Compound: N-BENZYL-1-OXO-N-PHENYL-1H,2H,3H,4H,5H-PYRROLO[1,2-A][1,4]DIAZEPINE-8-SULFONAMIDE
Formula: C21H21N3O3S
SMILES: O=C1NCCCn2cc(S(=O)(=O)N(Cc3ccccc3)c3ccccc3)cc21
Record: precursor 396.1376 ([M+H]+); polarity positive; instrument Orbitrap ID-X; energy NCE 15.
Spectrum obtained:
91.054 | 0.261 <C7H7+>; 182.097 | 0.033 <C13H12N+>; 183.104 | 0.124; 213.033 | 0.069 <C8H9N2O3S+>; 241.134 | 0.673;
303.080 | 0.045 <C15H15N2O3S+>; 318.091 | 0.031 <C15H16N3O3S+>; 396.138 | 1.000 <C21H22N3O3S+>
